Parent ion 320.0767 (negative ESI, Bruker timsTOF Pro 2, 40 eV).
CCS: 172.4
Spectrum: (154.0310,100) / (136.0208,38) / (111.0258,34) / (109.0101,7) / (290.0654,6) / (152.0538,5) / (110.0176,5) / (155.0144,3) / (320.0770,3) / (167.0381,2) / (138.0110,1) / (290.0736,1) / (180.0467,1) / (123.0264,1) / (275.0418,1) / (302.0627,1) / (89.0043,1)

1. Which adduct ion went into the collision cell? [M-H]-
2. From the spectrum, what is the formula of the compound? C16H16FNO3S
3. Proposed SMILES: O=C(c1ccc(F)cc1O)N1CC(CO)C(c2ccsc2)C1
